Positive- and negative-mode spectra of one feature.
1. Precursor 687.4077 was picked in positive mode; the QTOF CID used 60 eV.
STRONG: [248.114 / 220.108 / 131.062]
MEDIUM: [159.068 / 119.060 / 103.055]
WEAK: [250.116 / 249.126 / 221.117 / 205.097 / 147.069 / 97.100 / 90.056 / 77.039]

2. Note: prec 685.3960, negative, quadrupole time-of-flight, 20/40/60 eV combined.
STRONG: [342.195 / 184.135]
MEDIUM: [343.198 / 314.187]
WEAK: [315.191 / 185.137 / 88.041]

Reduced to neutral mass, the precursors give 343.2002 from 687.4077 as [2M+H]+, 343.2016 from 685.3960 as [2M-H]-.
Formula: C18H25N5O2
Fragments: from the [2M+H]+ precursor, 248.114 C11H14N5O2+, 159.068 C8H7N4+
Name: 2-(cycloheptyloxy)-N-{[4-(1H-1,2,3,4-tetrazol-5-yl)phenyl]methyl}propanamide
Smiles: CC(OC1CCCCCC1)C(=O)NCc1ccc(-c2nnn[nH]2)cc1
